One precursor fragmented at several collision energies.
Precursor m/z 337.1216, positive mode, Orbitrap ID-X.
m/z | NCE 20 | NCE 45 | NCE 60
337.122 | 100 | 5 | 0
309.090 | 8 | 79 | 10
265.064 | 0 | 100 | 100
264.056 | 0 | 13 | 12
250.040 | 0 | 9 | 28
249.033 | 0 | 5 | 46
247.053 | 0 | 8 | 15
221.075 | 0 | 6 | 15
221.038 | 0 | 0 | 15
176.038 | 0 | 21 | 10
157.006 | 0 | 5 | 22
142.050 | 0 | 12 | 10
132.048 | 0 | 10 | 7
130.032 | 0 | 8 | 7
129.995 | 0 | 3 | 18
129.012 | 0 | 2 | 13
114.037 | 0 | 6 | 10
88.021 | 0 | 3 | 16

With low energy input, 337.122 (C16H21N2O4S+) is the prominent product ion; with high energy input, 265.064 (C12H13N2O3S+) is.
adduct: [M+H]+
fragments: 309.090 C14H17N2O4S+; 265.064 C12H13N2O3S+; 264.056 C12H12N2O3S+; 247.053 C12H11N2O2S+; 221.075 C11H13N2OS+
formula: C16H20N2O4S
smiles: CCOC(=O)c1sc(=Nc2ccc(OC)cc2)n(CCO)c1C
